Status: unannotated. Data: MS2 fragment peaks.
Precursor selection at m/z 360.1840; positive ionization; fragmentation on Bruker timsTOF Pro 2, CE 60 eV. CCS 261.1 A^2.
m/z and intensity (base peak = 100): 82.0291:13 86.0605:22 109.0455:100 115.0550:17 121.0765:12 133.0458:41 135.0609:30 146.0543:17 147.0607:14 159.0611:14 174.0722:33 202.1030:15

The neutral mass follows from [M+H]+ as 360.1840 - 1.0073 = 359.1767 Da.
51 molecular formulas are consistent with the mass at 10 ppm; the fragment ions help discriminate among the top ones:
C15H23F2N5O3 -0.5 ppm, 81%
C16H27FN3O3P -1.9 ppm, 81%
C18H22FN5O2 +2.7 ppm, 100%
C15H26FN5O2S -6.7 ppm, 86%
C13H20F3N9 -7.4 ppm, 89%
Note: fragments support C18H22FN5O2 best. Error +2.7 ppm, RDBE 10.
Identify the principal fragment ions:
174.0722 C11H9FN+, loss of C7H14N4O2
135.0609 C9H8F+, loss of C9H15N5O2
133.0458 C9H6F+, loss of C9H17N5O2
109.0455 C7H6F+, loss of C11H17N5O2; fluorobenzyl
86.0605 C4H8NO+, loss of C14H15FN4O
Correct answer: CN(C)C(=O)Cn1cc(C(=O)N2CCCC2Cc2ccc(F)cc2)nn1 with formula C18H22FN5O2
Because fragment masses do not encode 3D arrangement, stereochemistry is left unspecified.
